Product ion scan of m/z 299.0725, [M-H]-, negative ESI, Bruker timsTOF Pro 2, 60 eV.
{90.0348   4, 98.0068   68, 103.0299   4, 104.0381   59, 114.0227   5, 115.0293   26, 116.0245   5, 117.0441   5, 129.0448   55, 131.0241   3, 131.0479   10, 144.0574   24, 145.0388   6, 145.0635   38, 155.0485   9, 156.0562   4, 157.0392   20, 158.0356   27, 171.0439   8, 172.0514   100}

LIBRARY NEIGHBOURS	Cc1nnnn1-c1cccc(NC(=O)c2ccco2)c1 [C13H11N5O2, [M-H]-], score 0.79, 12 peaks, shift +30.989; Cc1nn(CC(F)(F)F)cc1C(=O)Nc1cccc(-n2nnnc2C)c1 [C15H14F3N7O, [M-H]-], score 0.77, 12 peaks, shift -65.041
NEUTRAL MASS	300.0793
CANDIDATE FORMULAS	C7H11F3N6O4 (+1.3 ppm), C13H12N6OS (+1.5 ppm), C14H14F2O5 (-3.8 ppm), C10H18FO7P (+7.9 ppm), C15H10F2N4O (-8.3 ppm); 55 CHNOPSFCl formulas within 10 ppm
FORMULA	C13H12N6OS
FRAGMENTS	144.0574 C8H6N3-, 98.0068 C4H4NS-, 90.0348 C6H4N-
SMILES	Cc1ncc(C(=O)Nc2cccc(-n3nnnc3C)c2)s1
